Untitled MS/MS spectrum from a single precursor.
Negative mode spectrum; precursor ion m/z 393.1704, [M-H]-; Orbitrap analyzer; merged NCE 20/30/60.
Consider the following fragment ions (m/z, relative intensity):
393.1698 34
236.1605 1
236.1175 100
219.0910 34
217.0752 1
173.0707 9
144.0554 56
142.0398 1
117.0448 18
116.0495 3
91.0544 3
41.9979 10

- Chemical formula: C25H22N4O
- Deduced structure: O=C(Cn1ccc2ccccc21)NC(Cc1ccccc1)c1nc2ccccc2[nH]1
